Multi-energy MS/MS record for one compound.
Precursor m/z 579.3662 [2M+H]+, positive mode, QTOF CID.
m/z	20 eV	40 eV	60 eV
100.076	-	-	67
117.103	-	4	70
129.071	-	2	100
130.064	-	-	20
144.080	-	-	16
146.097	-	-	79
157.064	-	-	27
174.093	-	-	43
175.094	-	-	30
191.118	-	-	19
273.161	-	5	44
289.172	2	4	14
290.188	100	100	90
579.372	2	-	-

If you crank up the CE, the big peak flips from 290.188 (C16H24N3O2+) to 129.071 (C10H9+).
- Base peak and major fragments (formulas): 290.188 C16H24N3O2+; 273.161 C16H21N2O2+; 174.093 C11H12NO+; 157.064 C11H9O+; 146.097 C10H12N+; 129.071 C10H9+; 117.103 C5H13N2O+; 100.076 C5H10NO+
- Which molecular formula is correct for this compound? C16H23N3O2
- Annotated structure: NCC1CN(C(=O)Cc2cccc3c2CCNC3)CCO1
